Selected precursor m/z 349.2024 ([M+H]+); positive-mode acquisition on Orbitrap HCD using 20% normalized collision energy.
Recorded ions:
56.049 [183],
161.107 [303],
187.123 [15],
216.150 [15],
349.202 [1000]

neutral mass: 348.1950
candidate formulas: C21H24N4O (+0.3 ppm), C15H29ClF4N2 (-1.2 ppm), C20H28O5 (+4.2 ppm), C11H25FN10S (-4.9 ppm); 19 CHNOPSFCl formulas within 5 ppm
formula: C21H24N4O
rdbe: 12
groups: urea; benzene ring; imidazole
smiles: Cc1ccc(NC(=O)N2CC(n3c(C(C)C)nc4ccccc43)C2)cc1
